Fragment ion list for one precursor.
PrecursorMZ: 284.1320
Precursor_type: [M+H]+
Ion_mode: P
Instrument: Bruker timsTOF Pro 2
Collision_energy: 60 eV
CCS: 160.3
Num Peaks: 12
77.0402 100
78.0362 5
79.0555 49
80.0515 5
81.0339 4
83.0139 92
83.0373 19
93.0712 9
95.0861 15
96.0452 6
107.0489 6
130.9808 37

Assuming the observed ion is [M+H]+, M is 284.1320 - 1.0073 = 283.1247 Da.
The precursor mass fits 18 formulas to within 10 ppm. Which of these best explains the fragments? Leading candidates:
C14H21NO3S +1.8 ppm, 100%
C11H22FNO4S -2.2 ppm, 97%
C14H18FNO4 +9.7 ppm, 89%
C14H21NO3S is favoured by the fragmentation data (+1.8 ppm; RDBE 5).
Main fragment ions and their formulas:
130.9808 C4H3O3S+, loss of C10H19N
95.0861 C7H11+, loss of C7H11NO3S
93.0712 C7H9+, loss of C7H13NO3S
79.0555 C6H7+, loss of C8H15NO3S
77.0402 C6H5+, loss of C8H17NO3S
Proposed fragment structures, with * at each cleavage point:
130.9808 *S(=O)(=O)c1ccco1
95.0861 *CC1CCCCC1
Verdict: C=CCN(CC1CCCCC1)S(=O)(=O)c1ccco1 (formula C14H21NO3S).
